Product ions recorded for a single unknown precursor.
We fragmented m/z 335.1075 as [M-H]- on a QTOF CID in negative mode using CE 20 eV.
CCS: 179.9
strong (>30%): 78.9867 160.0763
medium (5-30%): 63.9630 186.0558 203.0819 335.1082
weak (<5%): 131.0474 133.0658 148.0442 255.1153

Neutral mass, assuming [M-H]-: 335.1075 + 1.0073 = 336.1148 Da.
With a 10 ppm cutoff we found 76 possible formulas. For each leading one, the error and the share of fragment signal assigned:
C16H20N2O4S +1.2 ppm, 100%
C11H21ClN6O2S +3.7 ppm, 99%
C10H21N6O3PS +4.3 ppm, 100%
Rather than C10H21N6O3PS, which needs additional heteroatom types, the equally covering C16H20N2O4S is selected (+1.2 ppm, RDBE 8).
Taking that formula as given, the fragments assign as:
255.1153 C15H15N2O2-, loss of CH4O2S
203.0819 C11H11N2O2-, loss of C5H8O2S
186.0558 C11H8NO2-, loss of C5H11NO2S
160.0763 C10H10NO-, loss of C6H9NO3S
78.9867 CH3O2S-, loss of C15H16N2O2
63.9630 O2S-, loss of C16H19N2O2
Assigned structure C1C(S(C)(=O)=O)CCN1C(=O)NCc1oc2ccccc2c1C; molecular formula C16H20N2O4S.
